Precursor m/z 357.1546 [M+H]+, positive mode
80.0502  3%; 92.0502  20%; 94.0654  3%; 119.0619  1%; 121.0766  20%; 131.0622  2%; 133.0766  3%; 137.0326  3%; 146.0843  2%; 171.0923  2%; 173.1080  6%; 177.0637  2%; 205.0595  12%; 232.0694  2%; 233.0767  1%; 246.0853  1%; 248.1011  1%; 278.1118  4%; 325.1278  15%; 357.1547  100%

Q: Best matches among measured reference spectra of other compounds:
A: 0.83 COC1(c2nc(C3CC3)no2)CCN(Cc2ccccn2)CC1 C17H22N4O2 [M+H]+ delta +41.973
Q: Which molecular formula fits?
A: C16H19F3N4O2
Q: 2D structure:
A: COC1(c2nc(CC(F)(F)F)no2)CCN(Cc2ccccn2)CC1
Q: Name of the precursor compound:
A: 2-({4-methoxy-4-[3-(2,2,2-trifluoroethyl)-1,2,4-oxadiazol-5-yl]piperidin-1-yl}methyl)pyridine
Q: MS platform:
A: Bruker timsTOF Pro 2
Q: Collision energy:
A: 20/40/60 eV combined
Q: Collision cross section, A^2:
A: 181.9
